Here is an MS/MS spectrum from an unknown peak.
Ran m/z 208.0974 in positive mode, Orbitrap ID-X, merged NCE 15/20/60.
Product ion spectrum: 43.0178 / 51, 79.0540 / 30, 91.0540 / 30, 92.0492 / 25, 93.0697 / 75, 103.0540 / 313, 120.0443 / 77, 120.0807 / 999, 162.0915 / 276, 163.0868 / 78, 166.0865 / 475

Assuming [M+H]+, what neutral mass results? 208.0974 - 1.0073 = 207.0901 Da.
Tolerance 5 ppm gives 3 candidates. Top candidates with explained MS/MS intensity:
C8H14FNO4 -2.7 ppm, 2%
C11H13NO3 +2.8 ppm, 97%
C9H15F2NS +3.8 ppm, 4%
The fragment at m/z 166.0865 argues against C9H15F2NS, since only C11H13NO3 gives a fit, namely C9H12NO2+.
Top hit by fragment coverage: C11H13NO3 [+2.8 ppm, RDBE 6]
Going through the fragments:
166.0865 C9H12NO2+, loss of ketene (C2H2O)
162.0915 C10H12NO+, loss of formic acid (or H2O + CO) (CH2O2)
120.0807 C8H10N+, loss of C3H4O3; phenylalanine immonium
103.0540 C8H7+, loss of C3H7NO3
93.0697 C7H9+, loss of C4H5NO3
91.0540 C7H7+, loss of C4H7NO3; benzyl/tropylium
79.0540 C6H7+, loss of C5H7NO3
43.0178 C2H3O+, loss of C9H11NO2
The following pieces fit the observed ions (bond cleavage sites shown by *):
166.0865 *NC(Cc1ccccc1)C(=O)O
162.0915 *C(Cc1ccccc1)NC(C)=O
120.0807 *NC(*)Cc1ccccc1
103.0540 *C(*)Cc1ccccc1
Can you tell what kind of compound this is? Carboxylic acids and derivatives / Amino acids, peptides, and analogues
The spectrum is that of N-Acetyl-L-phenylalanine, C11H13NO3, SMILES CC(=O)NC(Cc1ccccc1)C(=O)O.
